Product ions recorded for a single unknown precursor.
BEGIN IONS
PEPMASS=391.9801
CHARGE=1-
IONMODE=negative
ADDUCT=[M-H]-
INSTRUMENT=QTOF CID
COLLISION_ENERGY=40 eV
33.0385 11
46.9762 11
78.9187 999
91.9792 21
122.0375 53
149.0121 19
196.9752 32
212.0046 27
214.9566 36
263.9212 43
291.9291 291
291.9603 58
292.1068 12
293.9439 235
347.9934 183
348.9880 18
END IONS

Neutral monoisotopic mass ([M-H]-): 391.9801 + 1.0073 = 392.9874 Da
Elemental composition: C13H16BrNO6S, -2.0 ppm, RDBE 6.
Going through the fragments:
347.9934 C12H15BrNO4S-, loss of carbon dioxide (CO2)
293.9439 C8H9BrNO4S-, loss of C5H6O2
291.9291 C8H7BrNO4S-, loss of C5H8O2
78.9187 Br-, loss of C13H15NO6S; bromide
Possible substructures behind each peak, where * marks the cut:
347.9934 *C1CCN(S(=O)(=O)c2cc(OC)c(OC)cc2Br)C1
293.9439 *N(*)S(=O)(=O)c1cc(OC)c(OC)cc1Br
291.9291 *N(*)S(=O)(=O)c1cc(OC)c(OC)cc1Br
So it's COc1cc(Br)c(S(=O)(=O)N2CCC(C(=O)O)C2)cc1OC, which fits C13H16BrNO6S.
